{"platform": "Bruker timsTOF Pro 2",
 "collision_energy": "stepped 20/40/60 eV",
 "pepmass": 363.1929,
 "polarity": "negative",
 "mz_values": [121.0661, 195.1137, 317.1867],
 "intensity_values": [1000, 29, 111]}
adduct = [M+HCOO]-
neutral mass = 318.1943
fragments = 317.1867 C18H25N2O3-, 121.0661 C8H9O-
formula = C18H26N2O3
smiles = Cc1cc(C)cc(OCCNC(=O)CCNC(=O)C2CC2C)c1
